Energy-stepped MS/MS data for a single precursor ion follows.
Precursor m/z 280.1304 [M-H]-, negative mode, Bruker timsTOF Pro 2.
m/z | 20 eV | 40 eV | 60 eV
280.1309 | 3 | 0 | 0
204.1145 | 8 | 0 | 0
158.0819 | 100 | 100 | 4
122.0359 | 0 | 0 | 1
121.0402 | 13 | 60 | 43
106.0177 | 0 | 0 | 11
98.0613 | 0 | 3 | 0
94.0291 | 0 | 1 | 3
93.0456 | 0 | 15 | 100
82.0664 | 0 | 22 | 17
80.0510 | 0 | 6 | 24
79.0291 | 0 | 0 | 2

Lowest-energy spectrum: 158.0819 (C7H12NO3-) on top. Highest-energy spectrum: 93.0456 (C5H5N2-) on top.
{"fragments": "158.0819 C7H12NO3-, 121.0402 C6H5N2O-, 106.0177 C5H2N2O-, 93.0456 C5H5N2-, 82.0664 C5H8N-, 80.0510 C5H6N-", "formula": "C13H19N3O4", "smiles": "COCC1(C(=O)O)CCCN1C(=O)Cc1ccnn1C"}
